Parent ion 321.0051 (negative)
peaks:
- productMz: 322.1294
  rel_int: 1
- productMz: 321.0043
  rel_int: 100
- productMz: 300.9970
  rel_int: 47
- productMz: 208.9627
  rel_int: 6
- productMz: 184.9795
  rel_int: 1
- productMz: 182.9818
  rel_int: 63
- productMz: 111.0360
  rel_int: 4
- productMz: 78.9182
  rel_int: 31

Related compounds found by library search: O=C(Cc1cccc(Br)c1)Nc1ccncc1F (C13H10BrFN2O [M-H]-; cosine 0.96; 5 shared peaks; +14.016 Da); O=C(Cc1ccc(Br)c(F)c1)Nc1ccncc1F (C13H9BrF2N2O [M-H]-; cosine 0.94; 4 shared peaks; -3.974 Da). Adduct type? [M-H]-. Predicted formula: C14H12BrFN2O. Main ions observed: 300.9970 C14H10BrN2O-, 208.9627 C9H6BrO-, 182.9818 C8H8Br-, 111.0360 C5H4FN2-, 78.9182 Br-. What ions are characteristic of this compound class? 78.9182 = bromide. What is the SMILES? n1ccc(NC(=O)Cc2ccc(Br)cc2C)c(F)c1. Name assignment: 2-(4-bromo-2-methylphenyl)-N-(3-fluoropyridin-4-yl)acetamide. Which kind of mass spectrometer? Bruker timsTOF Pro 2. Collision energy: 20 eV. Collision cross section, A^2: 165.6.
